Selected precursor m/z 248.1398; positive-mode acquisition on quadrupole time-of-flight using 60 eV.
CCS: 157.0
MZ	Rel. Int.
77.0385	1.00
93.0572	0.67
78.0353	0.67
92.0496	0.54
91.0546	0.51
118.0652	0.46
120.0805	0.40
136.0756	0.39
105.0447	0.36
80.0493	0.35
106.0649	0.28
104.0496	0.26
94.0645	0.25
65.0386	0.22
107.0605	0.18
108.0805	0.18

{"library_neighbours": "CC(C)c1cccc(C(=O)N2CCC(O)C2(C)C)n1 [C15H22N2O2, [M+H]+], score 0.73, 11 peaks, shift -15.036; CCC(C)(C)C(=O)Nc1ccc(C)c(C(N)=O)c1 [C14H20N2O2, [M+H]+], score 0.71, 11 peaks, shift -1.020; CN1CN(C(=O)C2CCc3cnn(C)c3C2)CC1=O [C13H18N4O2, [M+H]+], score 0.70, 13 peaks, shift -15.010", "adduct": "[M+H]+", "neutral_mass": "247.1321", "candidate_formulas": "C13H17N3O2 (+1.8 ppm), C10H18FN3O3 (-2.8 ppm), C11H22NO3P (-4.9 ppm), C12H22ClNO2 (-5.6 ppm); 6 CHNOPSFCl formulas within 10 ppm", "formula": "C13H17N3O2", "groups": "carboxylic acid, pyridine, pyrazole", "smiles": "Cc1cc(C(=O)O)c2c(C)nn(C(C)(C)C)c2n1"}
